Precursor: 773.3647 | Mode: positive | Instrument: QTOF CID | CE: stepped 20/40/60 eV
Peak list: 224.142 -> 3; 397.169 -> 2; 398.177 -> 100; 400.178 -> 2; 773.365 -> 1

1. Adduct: [2M+Na]+
2. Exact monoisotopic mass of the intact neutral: 375.1868
3. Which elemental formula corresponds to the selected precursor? C42H58N2NaO6S2+
4. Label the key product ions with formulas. 398.177 C21H29NNaO3S+, 224.142 C14H19NNa+
5. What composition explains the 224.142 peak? C14H19NNa+
6. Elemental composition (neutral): C21H29NO3S
7. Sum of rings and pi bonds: 8
8. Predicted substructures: amide; sulfone; benzene ring
9. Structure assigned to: 2-(cyclopentanesulfonyl)-N-cyclopropyl-N-[3-(2-methylphenyl)cyclobutyl]acetamide
10. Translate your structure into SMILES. Cc1ccccc1C1CC(N(C(=O)CS(=O)(=O)C2CCCC2)C2CC2)C1
